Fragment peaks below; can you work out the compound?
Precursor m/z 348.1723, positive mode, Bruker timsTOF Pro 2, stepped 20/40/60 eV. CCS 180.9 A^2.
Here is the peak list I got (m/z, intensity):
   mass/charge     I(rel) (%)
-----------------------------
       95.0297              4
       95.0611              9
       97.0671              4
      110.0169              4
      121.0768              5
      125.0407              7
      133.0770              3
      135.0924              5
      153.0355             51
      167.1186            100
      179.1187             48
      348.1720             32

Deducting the [M+H]+ adduct from the precursor gives 348.1723 - 1.0073 = 347.1650 Da.
My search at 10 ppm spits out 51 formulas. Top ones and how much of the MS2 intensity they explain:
C11H22FN9OS -0.5 ppm, 98%
C18H22FN3O3 +1.5 ppm, 98%
C15H23F2N3O4 -1.8 ppm, 98%
C11H19F2N9O2 +5.9 ppm, 98%
The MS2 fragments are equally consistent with C18H22FN3O3 and with C15H23F2N3O4; C18H22FN3O3 is the formula (+1.5 ppm, RDBE 9).
Assign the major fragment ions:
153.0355 C8H6FO2+, loss of C10H17N3O
125.0407 C7H6FO+, loss of C11H17N3O2
95.0297 C6H4F+, loss of C12H19N3O3
Cleavage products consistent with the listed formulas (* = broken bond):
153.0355 *C(=O)c1cccc(OC)c1F
125.0407 *c1cccc(OC)c1F
95.0297 *c1cccc(*)c1F
Solution: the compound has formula C18H22FN3O3 and SMILES COc1cccc(C(=O)NCC2CCCOC2c2ccnn2C)c1F.
